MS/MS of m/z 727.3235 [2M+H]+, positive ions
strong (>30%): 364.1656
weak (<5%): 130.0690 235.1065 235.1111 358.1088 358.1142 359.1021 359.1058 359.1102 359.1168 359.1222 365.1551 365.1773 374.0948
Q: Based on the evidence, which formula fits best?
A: C21H21N3O3
Q: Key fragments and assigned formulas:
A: 364.1656 C21H22N3O3+
Q: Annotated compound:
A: N-[(1H-indol-2-yl)methyl]-1-(2-methoxyphenyl)-5-oxopyrrolidine-3-carboxamide
Q: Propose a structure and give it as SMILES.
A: COc1ccccc1N1CC(C(=O)NCc2cc3ccccc3[nH]2)CC1=O
Q: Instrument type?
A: Bruker timsTOF Pro 2
Q: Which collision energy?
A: 20 eV
Q: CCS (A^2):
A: 258.2
